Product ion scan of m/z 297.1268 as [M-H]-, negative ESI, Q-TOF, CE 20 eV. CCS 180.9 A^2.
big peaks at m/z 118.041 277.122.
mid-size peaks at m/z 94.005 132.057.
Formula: C15H15FN6
Smiles: N#Cc1ccc(NCC2CC(F)CN2c2cccnn2)nc1
Name: 6-({[(2S,4S)-4-fluoro-1-(pyridazin-3-yl)pyrrolidin-2-yl]methyl}amino)pyridine-3-carbonitrile
